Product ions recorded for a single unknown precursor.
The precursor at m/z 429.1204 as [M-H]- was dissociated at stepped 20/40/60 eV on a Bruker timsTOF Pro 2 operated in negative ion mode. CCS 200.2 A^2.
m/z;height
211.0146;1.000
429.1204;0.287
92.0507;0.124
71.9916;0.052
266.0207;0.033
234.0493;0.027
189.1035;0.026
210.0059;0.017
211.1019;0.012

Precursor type [M-H]-; M(neutral) = 429.1204 + 1.0073 = 430.1277 Da.
247 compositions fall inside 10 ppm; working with C21H20F2N4O2S (+0.4 ppm; RDBE 13).
Interpretation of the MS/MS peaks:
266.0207 C11H6F2N3OS-, loss of C10H13NO
211.0146 C9H5F2N2S-, loss of C12H14N2O2
92.0507 C6H6N-, loss of C15H13F2N3O2S
For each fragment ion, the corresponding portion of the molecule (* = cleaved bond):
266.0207 *NCC(=O)Nc1nc(-c2ccc(F)c(F)c2)cs1
211.0146 *Nc1nc(-c2ccc(F)c(F)c2)cs1
92.0507 *Nc1ccccc1
Structure: CC(C)(NCC(=O)Nc1nc(-c2ccc(F)c(F)c2)cs1)C(=O)Nc1ccccc1 (C21H20F2N4O2S).
